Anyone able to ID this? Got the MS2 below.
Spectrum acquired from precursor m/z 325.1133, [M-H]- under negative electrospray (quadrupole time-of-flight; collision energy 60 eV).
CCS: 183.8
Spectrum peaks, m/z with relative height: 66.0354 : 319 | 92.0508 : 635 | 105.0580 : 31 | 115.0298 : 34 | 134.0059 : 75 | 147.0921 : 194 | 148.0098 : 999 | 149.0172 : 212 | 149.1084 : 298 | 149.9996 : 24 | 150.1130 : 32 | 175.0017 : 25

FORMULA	C17H18N4OS
SMILES	O=C(Nc1nc2ccccc2s1)N1CCC(n2cccc2)CC1
